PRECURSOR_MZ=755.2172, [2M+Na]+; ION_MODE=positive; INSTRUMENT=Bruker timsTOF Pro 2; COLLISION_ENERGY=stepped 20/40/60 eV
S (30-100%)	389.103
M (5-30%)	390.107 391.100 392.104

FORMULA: C21H19ClN2O2
